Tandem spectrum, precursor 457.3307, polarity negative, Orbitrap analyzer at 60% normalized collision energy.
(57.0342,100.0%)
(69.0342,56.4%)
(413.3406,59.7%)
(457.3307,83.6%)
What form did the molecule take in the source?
[M-H]-
MONOISOTOPIC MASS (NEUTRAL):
458.3396
Possible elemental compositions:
C27H48F2OS (-3.1 ppm), C29H46O4 (-3.6 ppm), C30H44F2O (+4.3 ppm); 17 CHNOPSFCl formulas within 5 ppm
What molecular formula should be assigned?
C29H46O4
Precursor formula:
C29H45O4-
Top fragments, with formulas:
413.3406 C28H45O2-; 69.0342 C4H5O-; 57.0342 C3H5O-
Can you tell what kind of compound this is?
Steroids and steroid derivatives / Oxosteroids
Substructures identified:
carboxylic acid, ketone, alcohol, steroid-type tetracycle
Which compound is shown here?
Platanic acid
What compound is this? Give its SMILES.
C1(O)CCC2(C)C(CCC3(C)C2CCC2C4C(C(C)=O)CCC4(C(=O)O)CCC23C)C1(C)C
Known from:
Melaleuca ericifolia, Melaleuca leucadendra
